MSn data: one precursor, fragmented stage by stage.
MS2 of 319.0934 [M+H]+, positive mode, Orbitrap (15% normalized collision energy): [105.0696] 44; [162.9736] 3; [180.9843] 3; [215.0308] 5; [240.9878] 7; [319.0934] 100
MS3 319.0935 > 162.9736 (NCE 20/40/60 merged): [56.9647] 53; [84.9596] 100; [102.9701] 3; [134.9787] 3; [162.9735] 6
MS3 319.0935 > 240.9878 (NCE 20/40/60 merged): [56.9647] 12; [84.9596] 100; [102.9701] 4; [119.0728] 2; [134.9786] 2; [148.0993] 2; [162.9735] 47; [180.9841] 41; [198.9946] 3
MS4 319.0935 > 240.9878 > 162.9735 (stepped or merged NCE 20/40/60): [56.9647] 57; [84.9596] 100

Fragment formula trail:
C16H19N2OS2+ -(C4H14O)-> C12H5N2S2+
Question: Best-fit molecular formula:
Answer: C16H18N2OS2
Question: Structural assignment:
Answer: c1cccc(CCn2c(SC)nc3c(c2=O)SC(C)C3)c1
